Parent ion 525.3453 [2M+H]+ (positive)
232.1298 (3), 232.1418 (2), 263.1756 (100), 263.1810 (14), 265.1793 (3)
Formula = C15H22N2O2
Fragments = 263.1756 C15H23N2O2+
Instrument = Bruker timsTOF Pro 2
Collision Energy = 20 eV
Ccs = 232.0
